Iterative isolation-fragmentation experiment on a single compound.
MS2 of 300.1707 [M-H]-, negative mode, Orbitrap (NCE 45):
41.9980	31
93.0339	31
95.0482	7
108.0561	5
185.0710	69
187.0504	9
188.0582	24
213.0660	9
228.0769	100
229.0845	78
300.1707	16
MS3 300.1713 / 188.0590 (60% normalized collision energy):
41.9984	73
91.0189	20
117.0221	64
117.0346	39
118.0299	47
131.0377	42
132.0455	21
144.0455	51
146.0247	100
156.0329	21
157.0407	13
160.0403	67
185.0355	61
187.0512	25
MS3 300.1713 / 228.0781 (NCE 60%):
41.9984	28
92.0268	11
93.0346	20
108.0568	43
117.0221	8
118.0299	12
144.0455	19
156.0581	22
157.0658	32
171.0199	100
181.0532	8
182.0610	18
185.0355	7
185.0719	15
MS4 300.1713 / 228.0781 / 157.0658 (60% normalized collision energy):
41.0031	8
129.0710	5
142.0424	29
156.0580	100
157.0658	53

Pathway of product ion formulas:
C17H22N3O2-, minus C5H12 gives C12H10N3O2-, minus CHN3O gives C11H9O-
Question: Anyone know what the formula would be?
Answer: C17H23N3O2
Question: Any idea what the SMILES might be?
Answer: C(C)CCCOc1ccc(C(=O)Nc2cc(C)nn2C)cc1
Question: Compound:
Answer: N-(1,3-dimethyl-1H-pyrazol-5-yl)-4-(pentyloxy)benzamide
